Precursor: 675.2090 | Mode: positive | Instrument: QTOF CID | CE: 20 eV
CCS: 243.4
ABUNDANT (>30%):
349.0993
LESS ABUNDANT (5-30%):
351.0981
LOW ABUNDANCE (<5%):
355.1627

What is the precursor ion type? [2M+Na]+
Neutral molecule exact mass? 326.1100
Neutral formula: C15H19FN2O3S
Which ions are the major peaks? 349.0993 C15H19FN2NaO3S+
